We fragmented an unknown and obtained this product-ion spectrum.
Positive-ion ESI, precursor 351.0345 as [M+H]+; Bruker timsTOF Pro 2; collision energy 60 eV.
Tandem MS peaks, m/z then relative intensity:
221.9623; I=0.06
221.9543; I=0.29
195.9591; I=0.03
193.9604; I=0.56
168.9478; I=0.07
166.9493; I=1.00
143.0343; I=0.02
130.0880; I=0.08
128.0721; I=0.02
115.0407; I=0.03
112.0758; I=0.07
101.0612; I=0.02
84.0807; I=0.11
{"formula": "C15H15BrN2O3", "smiles": "O=C(O)C1CCCN(C(=O)c2cc3ccc(Br)cc3[nH]2)C1", "name": "1-(6-bromo-1H-indole-2-carbonyl)piperidine-3-carboxylic acid"}
